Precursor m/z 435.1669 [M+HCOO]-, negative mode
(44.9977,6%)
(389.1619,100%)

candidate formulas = C22H30O2S2 (-0.1 ppm), C22H22N4O3 (-1.3 ppm), C19H28F2O4S (+2.7 ppm), C19H23FN4O4 (-4.2 ppm), C12H23ClF4N8 (+4.3 ppm); 55 CHNOPSFCl formulas within 5 ppm
formula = C22H22N4O3
groups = amide, lactam, benzene ring, imidazole
smiles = CC1Oc2ccccc2N(CC(=O)NCc2ccccc2Cn2ccnc2)C1=O
instrument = Orbitrap ID-X
collision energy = NCE 15%
